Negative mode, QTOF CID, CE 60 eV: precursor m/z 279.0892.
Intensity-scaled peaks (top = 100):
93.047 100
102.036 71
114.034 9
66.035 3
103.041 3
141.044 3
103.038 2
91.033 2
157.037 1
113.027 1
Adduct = [M-H]-
Formula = C15H12N4O2
Smiles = c1cc(C(=O)NCC(=O)Nc2cccnc2)ccc1C#N
